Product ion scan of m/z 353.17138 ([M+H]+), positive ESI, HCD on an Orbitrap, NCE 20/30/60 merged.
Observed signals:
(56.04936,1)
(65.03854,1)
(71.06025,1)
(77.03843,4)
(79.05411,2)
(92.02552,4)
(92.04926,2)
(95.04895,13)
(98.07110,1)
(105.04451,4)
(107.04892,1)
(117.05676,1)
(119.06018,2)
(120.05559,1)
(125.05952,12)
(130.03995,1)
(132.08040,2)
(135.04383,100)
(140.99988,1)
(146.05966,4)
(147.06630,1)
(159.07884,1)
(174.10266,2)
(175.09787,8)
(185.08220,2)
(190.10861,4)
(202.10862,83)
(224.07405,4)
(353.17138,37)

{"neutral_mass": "352.1648", "precursor_ion": "C18H21N6O2+", "fragments": "202.10862 C10H12N5+; 190.10861 C9H12N5+; 175.09787 C9H11N4+; 146.05966 C9H8NO+; 135.04383 C8H7O2+; 105.04451 C6H5N2+; 95.04895 C6H7O+; 77.03843 C6H5+", "diagnostic_ions": "135.04383 = methylenedioxybenzyl or methoxybenzoyl, 77.03843 = phenyl", "formula": "C18H20N6O2", "rdbe": "12", "groups": "amide; methoxy; benzene ring; pyrazole", "smiles": "CCc1nc(C2CN(C(=O)c3ccc(OC)cc3)Cc3cn[nH]c32)n[nH]1"}
